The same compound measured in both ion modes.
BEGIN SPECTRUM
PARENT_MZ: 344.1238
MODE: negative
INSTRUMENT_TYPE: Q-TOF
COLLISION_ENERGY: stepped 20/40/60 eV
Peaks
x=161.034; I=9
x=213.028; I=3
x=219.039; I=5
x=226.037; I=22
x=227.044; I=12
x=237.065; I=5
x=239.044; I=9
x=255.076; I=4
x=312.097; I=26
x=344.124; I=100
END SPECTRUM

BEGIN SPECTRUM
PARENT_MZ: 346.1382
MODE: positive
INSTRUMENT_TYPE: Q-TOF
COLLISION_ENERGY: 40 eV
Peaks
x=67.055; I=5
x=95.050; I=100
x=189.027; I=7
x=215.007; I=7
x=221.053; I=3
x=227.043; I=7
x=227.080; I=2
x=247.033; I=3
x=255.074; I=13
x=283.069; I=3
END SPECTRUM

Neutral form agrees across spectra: 345.1311 from 344.1238 as [M-H]-; 345.1309 from 346.1382 as [M+H]+.
Which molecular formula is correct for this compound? C15H18F3N3O3
Assigned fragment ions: from the [M+H]+ precursor, 255.074 C12H10F3N2O+, 227.043 C10H6F3N2O+, 215.007 C8H2F3N2O2+, 189.027 C7H4F3N2O+, 95.050 C6H7O+
Suggested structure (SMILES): CNC(=O)C1CCCC1Nc1nc(C(F)(F)F)ccc1C(=O)OC
Title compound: methyl 2-{[2-(methylcarbamoyl)cyclopentyl]amino}-6-(trifluoromethyl)pyridine-3-carboxylate
